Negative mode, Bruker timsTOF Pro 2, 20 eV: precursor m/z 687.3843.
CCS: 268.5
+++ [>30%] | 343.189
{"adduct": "[2M-H]-", "formula": "C17H24N6O2", "precursor_ion": "C34H47N12O4-"}
